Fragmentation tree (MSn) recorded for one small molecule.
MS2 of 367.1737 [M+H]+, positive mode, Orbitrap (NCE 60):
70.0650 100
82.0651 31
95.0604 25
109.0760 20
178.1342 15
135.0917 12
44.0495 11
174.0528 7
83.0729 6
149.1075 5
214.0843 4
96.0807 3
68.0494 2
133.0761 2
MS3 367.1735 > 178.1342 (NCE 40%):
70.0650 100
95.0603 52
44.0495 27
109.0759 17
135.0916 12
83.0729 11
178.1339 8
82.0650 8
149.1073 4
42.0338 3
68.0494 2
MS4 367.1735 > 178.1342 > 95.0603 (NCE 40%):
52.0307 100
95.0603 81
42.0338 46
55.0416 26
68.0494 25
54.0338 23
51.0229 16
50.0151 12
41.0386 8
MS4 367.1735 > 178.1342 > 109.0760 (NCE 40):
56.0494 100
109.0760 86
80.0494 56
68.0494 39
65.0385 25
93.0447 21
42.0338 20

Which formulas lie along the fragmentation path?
C18H22F3N4O+ -(C8H6F3NO)-> C10H16N3+ -(C5H9N)-> C5H7N2+
C18H22F3N4O+ -(C8H6F3NO)-> C10H16N3+ -(C4H7N)-> C6H9N2+
{"formula": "C18H21F3N4O", "smiles": "Cn1nccc1C1CCCN(CC(=O)Nc2cccc(C(F)(F)F)c2)C1"}
